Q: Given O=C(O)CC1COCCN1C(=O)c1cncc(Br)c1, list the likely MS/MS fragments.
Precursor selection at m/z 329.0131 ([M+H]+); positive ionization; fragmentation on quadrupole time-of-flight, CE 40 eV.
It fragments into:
peak  m/z  RA  ion
1  86.0605  0.07  C4H8NO+
2  155.9447  0.48  C5H3BrN+
3  157.9603  0.04  C5H5BrN+
4  183.9397  1.00  C6H3BrNO+
5  185.9551  0.17  C6H5BrNO+
6  226.9819  0.02  C8H8BrN2O+
7  268.9924  0.06  C10H10BrN2O2+
